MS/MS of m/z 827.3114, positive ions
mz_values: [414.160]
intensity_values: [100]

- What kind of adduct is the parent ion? [2M+H]+
- What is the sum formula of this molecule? C20H23N5O3S
- Instrument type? Bruker timsTOF Pro 2
- Which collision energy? 20 eV
- Collision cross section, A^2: 264.3
